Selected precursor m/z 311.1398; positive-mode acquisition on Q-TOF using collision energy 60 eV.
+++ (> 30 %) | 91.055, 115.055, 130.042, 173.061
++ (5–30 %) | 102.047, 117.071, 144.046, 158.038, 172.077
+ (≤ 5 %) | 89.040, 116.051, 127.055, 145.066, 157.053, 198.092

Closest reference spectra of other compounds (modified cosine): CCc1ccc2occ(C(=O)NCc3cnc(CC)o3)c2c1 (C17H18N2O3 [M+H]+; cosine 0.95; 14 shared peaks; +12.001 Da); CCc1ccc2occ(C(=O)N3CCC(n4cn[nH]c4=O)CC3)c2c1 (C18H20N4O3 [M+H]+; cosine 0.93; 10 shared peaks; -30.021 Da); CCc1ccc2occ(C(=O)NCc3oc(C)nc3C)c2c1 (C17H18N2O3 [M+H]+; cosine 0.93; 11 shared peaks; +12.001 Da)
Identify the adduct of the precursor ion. [M+H]+
Theoretical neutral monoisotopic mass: 310.1317
Give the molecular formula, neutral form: C18H18N2O3
What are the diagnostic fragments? 91.055 = benzyl/tropylium
Molecule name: N-[(2-cyclopropyl-1,3-oxazol-5-yl)methyl]-5-ethyl-1-benzofuran-3-carboxamide
Resolved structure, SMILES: c1oc2ccc(CC)cc2c1C(=O)NCc1cnc(C2CC2)o1
